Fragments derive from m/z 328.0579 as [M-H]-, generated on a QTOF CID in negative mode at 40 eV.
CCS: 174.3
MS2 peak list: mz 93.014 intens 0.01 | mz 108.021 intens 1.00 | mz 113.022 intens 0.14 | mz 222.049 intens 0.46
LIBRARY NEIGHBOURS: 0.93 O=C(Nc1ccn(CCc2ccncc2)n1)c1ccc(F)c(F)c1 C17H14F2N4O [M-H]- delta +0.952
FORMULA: C13H13F2N3O3S
FRAGMENTS: 222.049 C10H6F2N3O-, 113.022 C6H3F2-, 108.021 C4H2N3O-
GROUPS: amide, sulfone, benzene ring, pyrazole, aryl fluoride
SMILES: CS(=O)(=O)CCn1ccc(NC(=O)c2ccc(F)c(F)c2)n1
